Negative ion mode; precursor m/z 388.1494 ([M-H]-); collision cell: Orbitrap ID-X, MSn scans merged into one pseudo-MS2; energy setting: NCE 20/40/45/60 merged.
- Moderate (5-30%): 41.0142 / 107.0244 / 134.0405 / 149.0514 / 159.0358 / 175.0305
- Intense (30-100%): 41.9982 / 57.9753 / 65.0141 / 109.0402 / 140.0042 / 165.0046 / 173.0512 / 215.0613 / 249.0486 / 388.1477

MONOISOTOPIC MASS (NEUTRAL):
389.1573
Candidate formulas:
C12H28FN5O4S2 (0.0 ppm), C20H24FN3O2S (-1.7 ppm), C11H23F3N7O3P (+3.8 ppm), C20H21F2N3O3 (+4.1 ppm), C14H30Cl2FN5S (-4.2 ppm); 49 CHNOPSFCl formulas within 5 ppm
Formula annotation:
C20H24FN3O2S
Can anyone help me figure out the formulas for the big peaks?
140.0042 C5H4N2OS-; 65.0141 C3HN2-; 41.9982 CNO-
Substructure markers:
41.9982 = cyanate
Annotated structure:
O=C(Cc1cc(=O)nc(SCc2ccc(F)cc2)[nH]1)NCC1CCCCC1
